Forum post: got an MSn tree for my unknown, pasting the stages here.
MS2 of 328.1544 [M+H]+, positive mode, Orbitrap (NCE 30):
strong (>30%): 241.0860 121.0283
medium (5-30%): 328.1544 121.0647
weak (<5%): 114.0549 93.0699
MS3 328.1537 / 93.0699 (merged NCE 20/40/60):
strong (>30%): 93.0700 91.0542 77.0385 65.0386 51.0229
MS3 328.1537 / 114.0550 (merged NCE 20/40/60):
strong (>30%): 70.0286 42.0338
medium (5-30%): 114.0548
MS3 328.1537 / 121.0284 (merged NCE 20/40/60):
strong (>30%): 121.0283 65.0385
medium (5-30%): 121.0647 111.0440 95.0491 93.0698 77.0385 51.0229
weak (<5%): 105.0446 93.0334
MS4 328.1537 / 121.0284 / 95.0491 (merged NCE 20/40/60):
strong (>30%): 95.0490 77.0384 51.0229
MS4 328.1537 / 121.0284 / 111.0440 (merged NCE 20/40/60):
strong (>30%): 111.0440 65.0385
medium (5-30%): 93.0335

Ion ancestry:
C19H22NO4+, minus C12H13NO4 gives C7H9+
C19H22NO4+, minus C14H14O2 gives C5H8NO2+
C19H22NO4+, minus C12H17NO2 gives C7H5O2+
{"formula": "C19H21NO4", "smiles": "O=C(c1ccc(OCCOc2ccccc2)cc1)N1CCOCC1", "name": "4-[4-(2-phenoxyethoxy)benzoyl]morpholine"}
